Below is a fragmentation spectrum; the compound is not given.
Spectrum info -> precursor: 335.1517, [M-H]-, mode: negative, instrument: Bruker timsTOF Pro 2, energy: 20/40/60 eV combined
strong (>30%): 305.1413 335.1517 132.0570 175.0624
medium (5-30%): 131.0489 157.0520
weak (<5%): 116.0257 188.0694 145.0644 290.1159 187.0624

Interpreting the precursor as [M-H]- gives M = 335.1517 + 1.0073, i.e. 336.1590 Da.
Formula: C19H20N4O2, +1.0 ppm, RDBE 12 (one of 45 candidates at 10 ppm).
Observed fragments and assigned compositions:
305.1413 C18H17N4O-, loss of formaldehyde (CH2O)
175.0624 C8H7N4O-, loss of C11H12O
157.0520 C8H5N4-, loss of C11H14O2
132.0570 C7H6N3-, loss of C12H13NO2
131.0489 C9H7O-, loss of C10H12N4O
Final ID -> Cc1nc2c(C(=O)N3CCC(CO)(c4ccccc4)C3)ccnc2[nH]1 | C19H20N4O2
